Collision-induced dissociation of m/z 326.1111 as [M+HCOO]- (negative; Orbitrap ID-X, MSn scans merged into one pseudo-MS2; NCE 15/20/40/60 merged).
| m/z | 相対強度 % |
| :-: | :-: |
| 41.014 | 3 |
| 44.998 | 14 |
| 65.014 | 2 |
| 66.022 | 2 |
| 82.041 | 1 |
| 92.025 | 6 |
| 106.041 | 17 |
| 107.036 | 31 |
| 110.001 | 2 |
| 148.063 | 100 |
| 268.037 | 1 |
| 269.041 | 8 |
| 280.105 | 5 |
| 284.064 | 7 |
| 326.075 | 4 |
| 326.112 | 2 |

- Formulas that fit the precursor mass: C11H21ClFN3S (+0.1 ppm), C11H15N5O4 (+1.8 ppm), C8H16FN5O5 (-2.3 ppm), C12H11N9 (-3.0 ppm), C9H20N3O5P (-4.1 ppm); 9 CHNOPSFCl formulas within 5 ppm
- Which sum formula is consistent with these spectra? C11H15N5O4
- Peak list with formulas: 280.105 C11H14N5O4-; 148.063 C6H6N5-
- Compute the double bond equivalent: 7
- Known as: 2-Methyladenosine
- Any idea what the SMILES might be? Cc1nc(N)c2ncn(C3OC(CO)C(O)C3O)c2n1
